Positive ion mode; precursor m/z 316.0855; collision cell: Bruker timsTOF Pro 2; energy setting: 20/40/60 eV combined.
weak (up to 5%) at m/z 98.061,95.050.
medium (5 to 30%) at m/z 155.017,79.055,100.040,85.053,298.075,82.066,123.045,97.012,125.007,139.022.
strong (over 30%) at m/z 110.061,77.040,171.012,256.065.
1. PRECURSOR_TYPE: [M+H]+
2. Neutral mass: 315.0777
3. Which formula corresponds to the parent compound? C13H17NO6S
4. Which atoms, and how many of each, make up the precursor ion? C13H18NO6S+
5. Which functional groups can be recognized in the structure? carboxylic acid; methoxy; sulfonamide; benzene ring; morpholine
6. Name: 2-[4-(2-methoxybenzenesulfonyl)morpholin-2-yl]acetic acid
7. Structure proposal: COc1ccccc1S(=O)(=O)N1CCOC(CC(=O)O)C1
